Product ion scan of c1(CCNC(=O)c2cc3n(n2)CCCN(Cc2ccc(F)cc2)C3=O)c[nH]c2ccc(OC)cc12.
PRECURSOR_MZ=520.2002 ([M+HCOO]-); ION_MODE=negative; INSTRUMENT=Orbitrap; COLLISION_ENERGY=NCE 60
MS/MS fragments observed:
41.9981|9 44.9977|100 67.0297|9 107.0607|11 110.0357|11 144.0447|100 145.0525|15 308.1264|17
